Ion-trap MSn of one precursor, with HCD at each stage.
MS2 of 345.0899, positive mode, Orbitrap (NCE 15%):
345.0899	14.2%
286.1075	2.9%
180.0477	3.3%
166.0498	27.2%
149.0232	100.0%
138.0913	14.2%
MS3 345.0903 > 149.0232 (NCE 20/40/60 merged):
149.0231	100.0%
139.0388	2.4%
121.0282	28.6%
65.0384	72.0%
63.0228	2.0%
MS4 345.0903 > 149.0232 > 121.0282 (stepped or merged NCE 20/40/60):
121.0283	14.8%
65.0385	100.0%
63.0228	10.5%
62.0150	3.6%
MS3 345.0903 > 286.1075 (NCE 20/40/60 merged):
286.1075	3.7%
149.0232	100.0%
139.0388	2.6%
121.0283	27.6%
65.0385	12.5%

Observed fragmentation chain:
C17H17N2O4S+ -(C9H12N2OS)-> C8H5O3+ -(CO)-> C7H5O2+
C17H17N2O4S+ -(CHNS)-> C16H16NO4+
{"adduct": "[M+H]+", "formula": "C17H16N2O4S", "smiles": "Cc1cc(C)c(O)c(NC(=S)NC(=O)c2ccc3c(c2)OCO3)c1"}
